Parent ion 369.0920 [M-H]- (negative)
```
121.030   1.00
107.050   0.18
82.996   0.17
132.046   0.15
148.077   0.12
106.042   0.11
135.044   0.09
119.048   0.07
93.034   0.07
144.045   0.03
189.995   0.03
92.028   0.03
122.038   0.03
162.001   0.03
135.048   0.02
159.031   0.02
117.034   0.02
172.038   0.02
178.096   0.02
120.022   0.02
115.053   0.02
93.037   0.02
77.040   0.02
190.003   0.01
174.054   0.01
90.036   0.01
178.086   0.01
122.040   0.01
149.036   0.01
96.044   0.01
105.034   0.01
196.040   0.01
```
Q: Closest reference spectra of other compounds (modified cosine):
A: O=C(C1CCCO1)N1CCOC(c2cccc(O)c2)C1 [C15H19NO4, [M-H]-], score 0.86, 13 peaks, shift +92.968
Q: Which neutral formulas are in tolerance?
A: C19H18N2O4S (+1.5 ppm), C16H22ClF3O2S (+3.1 ppm), C22H14F4O (+3.2 ppm), C15H22Cl2F2N2O2 (-9.1 ppm); 139 CHNOPSFCl formulas within 10 ppm
Q: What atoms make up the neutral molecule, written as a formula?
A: C19H18N2O4S
Q: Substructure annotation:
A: amide; phenol; benzene ring; morpholine; thiophene
Q: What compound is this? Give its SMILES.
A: O=C(Cc1coc(-c2cccs2)n1)N1CCOC(c2cccc(O)c2)C1
Q: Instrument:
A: Bruker timsTOF Pro 2
Q: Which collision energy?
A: 60 eV
Q: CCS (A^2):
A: 186.0
